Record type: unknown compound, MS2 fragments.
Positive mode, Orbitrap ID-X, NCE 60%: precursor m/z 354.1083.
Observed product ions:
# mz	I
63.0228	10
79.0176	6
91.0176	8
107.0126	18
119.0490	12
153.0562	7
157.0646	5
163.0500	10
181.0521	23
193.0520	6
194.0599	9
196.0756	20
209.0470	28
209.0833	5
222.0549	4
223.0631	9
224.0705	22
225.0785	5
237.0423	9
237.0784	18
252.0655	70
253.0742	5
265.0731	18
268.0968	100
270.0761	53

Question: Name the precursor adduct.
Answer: [M+H]+
Question: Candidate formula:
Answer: C18H15N3O5
Question: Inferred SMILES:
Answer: c1(-n2nnc(C(=O)O)c2-c2cccc(OC)c2)ccc2c(c1)OCCO2
Question: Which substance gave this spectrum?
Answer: 1-(2,3-dihydro-1,4-benzodioxin-6-yl)-5-(3-methoxyphenyl)-1H-1,2,3-triazole-4-carboxylic acid
